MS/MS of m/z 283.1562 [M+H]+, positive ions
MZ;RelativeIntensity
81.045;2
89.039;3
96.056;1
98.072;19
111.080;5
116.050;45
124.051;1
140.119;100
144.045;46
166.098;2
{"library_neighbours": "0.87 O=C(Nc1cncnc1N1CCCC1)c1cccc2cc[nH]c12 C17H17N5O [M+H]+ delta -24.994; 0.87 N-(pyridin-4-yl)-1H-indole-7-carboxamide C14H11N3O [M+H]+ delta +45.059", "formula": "C16H18N4O", "rdbe": "10", "smiles": "CCCc1cc(NC(=O)c2cccc3cc[nH]c23)n(C)n1", "instrument": "Bruker timsTOF Pro 2", "collision_energy": "40 eV", "ccs": "174.4"}
